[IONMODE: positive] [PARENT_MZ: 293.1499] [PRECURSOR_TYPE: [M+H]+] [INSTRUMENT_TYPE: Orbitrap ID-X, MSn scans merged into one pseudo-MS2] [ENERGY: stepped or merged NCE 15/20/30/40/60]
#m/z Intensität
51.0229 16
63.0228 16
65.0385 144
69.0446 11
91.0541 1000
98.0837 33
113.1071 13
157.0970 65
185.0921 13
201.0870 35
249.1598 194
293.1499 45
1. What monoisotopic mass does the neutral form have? 292.1423
2. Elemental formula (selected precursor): C15H21N2O4+
3. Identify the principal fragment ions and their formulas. 249.1598 C14H21N2O2+; 201.0870 C8H13N2O4+; 157.0970 C7H13N2O2+; 98.0837 C5H10N2+; 91.0541 C7H7+; 65.0385 C5H5+
4. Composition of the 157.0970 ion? C7H13N2O2+
5. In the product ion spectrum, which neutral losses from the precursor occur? CO2 (carbon dioxide) to 249.1598, C7H8 (toluene) to 201.0870
6. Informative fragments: 91.0541 = benzyl/tropylium
7. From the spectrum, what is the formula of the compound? C15H20N2O4
8. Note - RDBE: 7
9. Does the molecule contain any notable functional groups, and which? carboxylic acid, tertiary amine, carbamate, benzene ring
10. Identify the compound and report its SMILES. O=C(O)CN1CCCN(C(=O)OCc2ccccc2)CC1
